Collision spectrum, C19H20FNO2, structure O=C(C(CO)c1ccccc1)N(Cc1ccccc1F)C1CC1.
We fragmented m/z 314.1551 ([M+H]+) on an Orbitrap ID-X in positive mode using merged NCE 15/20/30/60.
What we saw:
<mz>109.0445 166.1026 314.1550 103.0538 296.1446 121.0646 117.0696 115.0538 91.0539 199.0918 83.0288</mz>
<abundance>999 460 174 155 74 48 35 32 29 28 22</abundance>
<annotation>"C7H6F+" "C10H13FN+" "C19H21FNO2+" "C8H7+" "C19H19FNO+" "C8H9O+" "C9H9+" "C9H7+" "C7H7+" "" ""</annotation>
